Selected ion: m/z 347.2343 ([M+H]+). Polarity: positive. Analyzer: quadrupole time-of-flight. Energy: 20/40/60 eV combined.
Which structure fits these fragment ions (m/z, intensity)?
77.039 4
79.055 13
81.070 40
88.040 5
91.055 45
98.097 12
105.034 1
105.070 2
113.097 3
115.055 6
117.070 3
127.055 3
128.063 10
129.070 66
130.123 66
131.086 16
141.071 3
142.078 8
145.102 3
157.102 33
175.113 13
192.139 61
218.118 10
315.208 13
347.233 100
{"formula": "C20H30N2O3", "smiles": "c1ccc(C2(CNC(=O)NCC3(COC)CCC3)CCOCC2)cc1"}
